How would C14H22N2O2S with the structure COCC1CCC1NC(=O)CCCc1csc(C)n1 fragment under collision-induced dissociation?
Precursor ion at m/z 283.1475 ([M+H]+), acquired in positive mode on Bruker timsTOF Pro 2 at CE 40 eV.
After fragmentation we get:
+++ (> 30 %): 140.0541 [C7H10NS+]
++ (5–30 %): 112.0224 [C5H6NS+] 168.0489 [C8H10NOS+]
+ (≤ 5 %): 99.0269
